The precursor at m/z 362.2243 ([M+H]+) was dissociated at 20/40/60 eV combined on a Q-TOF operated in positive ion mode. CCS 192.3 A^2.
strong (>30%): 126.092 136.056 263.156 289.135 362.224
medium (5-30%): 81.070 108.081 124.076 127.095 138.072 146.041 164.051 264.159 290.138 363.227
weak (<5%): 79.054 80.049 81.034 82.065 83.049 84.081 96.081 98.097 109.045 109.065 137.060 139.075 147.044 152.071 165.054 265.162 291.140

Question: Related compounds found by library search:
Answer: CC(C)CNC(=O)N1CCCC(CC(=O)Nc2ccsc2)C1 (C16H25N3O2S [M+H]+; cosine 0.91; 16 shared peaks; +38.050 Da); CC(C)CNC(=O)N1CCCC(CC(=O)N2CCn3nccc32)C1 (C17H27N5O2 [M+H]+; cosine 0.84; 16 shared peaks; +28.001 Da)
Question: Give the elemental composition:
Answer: C20H28FN3O2
Question: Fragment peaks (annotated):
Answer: 289.135 C16H18FN2O2+; 263.156 C15H20FN2O+; 164.051 C9H7FNO+; 146.041 C9H5FN+; 138.072 C8H9FN+; 136.056 C8H7FN+; 126.092 C7H12NO+; 81.070 C6H9+
Question: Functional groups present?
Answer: amide; urea; benzene ring; piperidine; aryl fluoride
Question: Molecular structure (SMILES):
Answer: CC(C)CNC(=O)N1CCCC(CC(=O)N2CCc3cc(F)ccc32)C1
